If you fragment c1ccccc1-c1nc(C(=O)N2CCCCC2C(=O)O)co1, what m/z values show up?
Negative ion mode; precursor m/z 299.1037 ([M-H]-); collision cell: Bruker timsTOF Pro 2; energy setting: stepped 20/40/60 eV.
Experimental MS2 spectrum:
- over 30%: 117.035 / 152.072 / 255.114 [C15H15N2O2-] / 299.103 [C16H15N2O4-]
- 5 to 30%: 121.077 [C7H9N2-] / 227.118 [C14H15N2O-] / 271.110 [C15H15N2O3-]
- up to 5%: 77.039 [C6H5-] / 150.055 [C8H8NO2-] / 177.069
